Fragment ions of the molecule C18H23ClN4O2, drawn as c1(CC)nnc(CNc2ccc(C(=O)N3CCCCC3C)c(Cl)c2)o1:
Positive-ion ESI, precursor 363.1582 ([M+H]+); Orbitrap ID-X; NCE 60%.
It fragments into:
# up to 5%
179.985 183.032 [C8H8ClN2O+]
# 5 to 30%
55.054 [C4H7+] 98.096 [C6H12N+] 99.055 [C4H7N2O+] 140.026 [C7H7ClN+] 265.110 [C14H18ClN2O+]
# over 30%
166.005 [C8H5ClNO+]
